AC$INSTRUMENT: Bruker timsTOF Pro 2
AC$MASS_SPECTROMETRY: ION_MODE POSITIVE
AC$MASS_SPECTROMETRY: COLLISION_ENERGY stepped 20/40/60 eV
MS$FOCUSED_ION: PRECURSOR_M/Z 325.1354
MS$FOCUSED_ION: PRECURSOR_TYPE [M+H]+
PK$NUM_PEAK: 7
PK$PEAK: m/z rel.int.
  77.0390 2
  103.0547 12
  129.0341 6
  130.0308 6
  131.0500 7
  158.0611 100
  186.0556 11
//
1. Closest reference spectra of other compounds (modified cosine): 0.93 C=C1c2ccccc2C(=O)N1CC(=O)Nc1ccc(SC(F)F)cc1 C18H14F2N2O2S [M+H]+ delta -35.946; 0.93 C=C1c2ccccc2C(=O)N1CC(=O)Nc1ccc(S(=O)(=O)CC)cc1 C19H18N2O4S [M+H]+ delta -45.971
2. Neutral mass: 324.1274
3. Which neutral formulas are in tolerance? C7H20F3N6O3P (-1.7 ppm), C19H17FN2O2 (+2.2 ppm), C15H23ClF2O3 (-7.0 ppm), C17H25O2PS (-9.8 ppm); 50 CHNOPSFCl formulas within 10 ppm
4. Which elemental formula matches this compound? C19H17FN2O2
5. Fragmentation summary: 186.0556 C11H8NO2+, 103.0547 C8H7+
6. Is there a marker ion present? 77.0390 = phenyl
7. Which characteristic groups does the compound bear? amide; lactam; benzene ring; aryl fluoride
8. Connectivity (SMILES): C(C(=O)NCCc1cccc(F)c1)N1C(=C)c2ccccc2C1=O
